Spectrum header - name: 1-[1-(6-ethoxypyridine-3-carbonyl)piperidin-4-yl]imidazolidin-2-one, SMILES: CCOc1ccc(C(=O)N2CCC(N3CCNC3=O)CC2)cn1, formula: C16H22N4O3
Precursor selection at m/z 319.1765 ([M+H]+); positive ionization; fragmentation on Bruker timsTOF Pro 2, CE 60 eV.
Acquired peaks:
| m/z | rel. int. | ion |
|---|---|---|
| 66.0341 | 9 | C4H4N+ |
| 84.0803 | 4 | C5H10N+ |
| 94.0293 | 58 | C5H4NO+ |
| 122.0245 | 100 | C6H4NO2+ |
| 125.0716 | 2 | C6H9N2O+ |
| 150.0559 | 2 | C8H8NO2+ |
